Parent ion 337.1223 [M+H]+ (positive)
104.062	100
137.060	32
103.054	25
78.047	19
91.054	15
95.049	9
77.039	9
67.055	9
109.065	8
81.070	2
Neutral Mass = 336.1144
Formula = C16H20N2O4S
Groups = amide; sulfonamide; benzene ring; furan
Smiles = c1(CNC(=O)c2c(C)oc(C)c2C)ccc(CS(N)(=O)=O)cc1
Instrument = Bruker timsTOF Pro 2
Collision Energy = 60 eV
Ccs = 181.9
